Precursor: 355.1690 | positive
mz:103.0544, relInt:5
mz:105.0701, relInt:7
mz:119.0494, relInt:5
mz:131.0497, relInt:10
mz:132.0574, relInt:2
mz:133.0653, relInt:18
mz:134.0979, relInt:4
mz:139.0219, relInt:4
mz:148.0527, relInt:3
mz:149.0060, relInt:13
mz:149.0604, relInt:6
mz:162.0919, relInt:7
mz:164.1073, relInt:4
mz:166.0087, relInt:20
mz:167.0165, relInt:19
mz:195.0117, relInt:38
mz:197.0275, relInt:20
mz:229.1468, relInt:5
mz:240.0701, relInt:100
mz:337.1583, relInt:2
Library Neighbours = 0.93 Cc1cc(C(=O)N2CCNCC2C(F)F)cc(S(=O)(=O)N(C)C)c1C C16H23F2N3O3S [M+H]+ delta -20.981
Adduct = [M+H]+
Candidate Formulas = C17H26N2O4S (+1.1 ppm), C22H23FO3 (-4.0 ppm), C12H24ClFN6O3 (+9.8 ppm); 60 CHNOPSFCl formulas within 10 ppm
Formula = C17H26N2O4S
Fragments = 240.0701 C11H14NO3S+, 197.0275 C9H9O3S+, 195.0117 C9H7O3S+
Smiles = Cc1cc(C(=O)N(C)C2CCCC2O)cc(S(=O)(=O)N(C)C)c1C
Instrument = Bruker timsTOF Pro 2
Collision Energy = 40 eV
Ccs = 185.4
